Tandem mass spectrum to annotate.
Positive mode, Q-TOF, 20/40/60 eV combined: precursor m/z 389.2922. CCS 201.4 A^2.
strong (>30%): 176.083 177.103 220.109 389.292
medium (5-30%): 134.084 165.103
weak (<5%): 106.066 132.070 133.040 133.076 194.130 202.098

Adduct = [M+H]+
Neutral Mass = 388.2838
Precursor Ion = C22H37N4O2+
Fragments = 220.109 C11H14N3O2+, 194.130 C10H16N3O+, 177.103 C10H13N2O+, 176.083 C9H10N3O+, 165.103 C9H13N2O+, 134.084 C8H10N2+, 133.076 C8H9N2+, 106.066 C7H8N+
Formula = C22H36N4O2
Rdbe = 7
Groups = aniline nitrogen; urea; pyridine; morpholine
Name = 1-{[6-(morpholin-4-yl)pyridin-3-yl]methyl}-3-[2-(3,3,5-trimethylcyclohexyl)ethyl]urea
Smiles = CC1CC(CCNC(=O)NCc2ccc(N3CCOCC3)nc2)CC(C)(C)C1
